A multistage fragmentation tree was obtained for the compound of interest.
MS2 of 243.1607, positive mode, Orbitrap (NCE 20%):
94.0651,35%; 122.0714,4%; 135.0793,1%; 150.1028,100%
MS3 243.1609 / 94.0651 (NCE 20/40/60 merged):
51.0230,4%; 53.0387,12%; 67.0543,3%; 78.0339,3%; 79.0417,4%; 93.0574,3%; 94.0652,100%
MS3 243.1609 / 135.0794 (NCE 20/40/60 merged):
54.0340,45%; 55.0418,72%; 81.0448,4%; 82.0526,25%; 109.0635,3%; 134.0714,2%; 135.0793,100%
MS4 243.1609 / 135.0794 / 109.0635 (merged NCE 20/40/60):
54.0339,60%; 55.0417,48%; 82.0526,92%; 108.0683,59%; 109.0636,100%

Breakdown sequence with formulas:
C14H19N4+, minus C8H11N3 gives C6H8N+
C14H19N4+, minus C7H10N gives C7H9N3+, minus C2H2 gives C5H7N3+
What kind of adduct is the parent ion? [M]+. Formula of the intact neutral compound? C14H19N4+. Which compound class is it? Diazines / Pyrimidines and pyrimidine derivatives. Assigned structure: CCCc1ncc(C[n+]2ccccc2C)c(N)n1. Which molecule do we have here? amprolium.
